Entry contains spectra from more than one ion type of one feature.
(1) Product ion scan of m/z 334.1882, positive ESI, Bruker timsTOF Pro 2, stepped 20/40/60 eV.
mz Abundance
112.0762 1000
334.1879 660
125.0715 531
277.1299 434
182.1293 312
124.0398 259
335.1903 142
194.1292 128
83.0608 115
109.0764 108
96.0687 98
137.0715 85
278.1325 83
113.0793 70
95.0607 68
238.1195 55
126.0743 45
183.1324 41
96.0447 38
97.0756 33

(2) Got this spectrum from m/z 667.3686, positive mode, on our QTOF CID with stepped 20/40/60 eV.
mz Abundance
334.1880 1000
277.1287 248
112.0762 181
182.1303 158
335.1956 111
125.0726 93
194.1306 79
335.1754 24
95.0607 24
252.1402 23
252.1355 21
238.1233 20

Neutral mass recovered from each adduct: 333.1809 from 334.1882 as [M+H]+; 333.1807 from 667.3686 as [2M+H]+.
Q: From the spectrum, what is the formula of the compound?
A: C16H23N5O3
Q: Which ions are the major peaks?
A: from the [M+H]+ precursor, 277.1299 C13H17N4O3+; 182.1293 C9H16N3O+; 125.0715 C6H9N2O+; 124.0398 C6H6NO2+; 112.0762 C6H10NO+
Q: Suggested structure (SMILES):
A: n1coc(CC)c1C(=O)NCC1OCCN(C)C1c1cncn1C
